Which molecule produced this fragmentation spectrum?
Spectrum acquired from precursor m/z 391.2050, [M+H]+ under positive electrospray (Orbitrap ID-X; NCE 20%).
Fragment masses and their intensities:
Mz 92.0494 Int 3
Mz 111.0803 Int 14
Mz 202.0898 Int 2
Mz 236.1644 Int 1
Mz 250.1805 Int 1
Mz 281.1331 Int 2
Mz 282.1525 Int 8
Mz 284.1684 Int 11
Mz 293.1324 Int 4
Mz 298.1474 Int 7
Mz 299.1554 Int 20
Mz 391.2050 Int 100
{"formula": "C21H30N2O3S", "smiles": "CC12CC(CN3CCOC4(CCS(=O)(=Nc5ccccc5)CC4)C3)(CO1)C2"}
